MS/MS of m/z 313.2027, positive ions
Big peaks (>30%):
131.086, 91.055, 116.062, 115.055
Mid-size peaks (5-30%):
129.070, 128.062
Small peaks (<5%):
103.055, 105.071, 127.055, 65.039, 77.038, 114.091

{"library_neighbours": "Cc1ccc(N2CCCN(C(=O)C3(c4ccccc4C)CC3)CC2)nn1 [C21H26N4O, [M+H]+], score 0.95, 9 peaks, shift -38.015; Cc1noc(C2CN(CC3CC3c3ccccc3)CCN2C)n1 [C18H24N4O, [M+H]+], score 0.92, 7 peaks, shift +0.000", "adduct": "[M+H]+", "formula": "C18H24N4O", "precursor_ion": "C18H25N4O+", "diagnostic_ions": "91.055 = benzyl/tropylium", "smiles": "OC1(Cn2ccnn2)CCCN(Cc2ccc3c(c2)CCC3)C1", "name": "1-[(2,3-dihydro-1H-inden-5-yl)methyl]-3-[(1H-1,2,3-triazol-1-yl)methyl]piperidin-3-ol", "instrument": "Bruker timsTOF Pro 2", "collision_energy": "60 eV", "ccs": "173.5"}
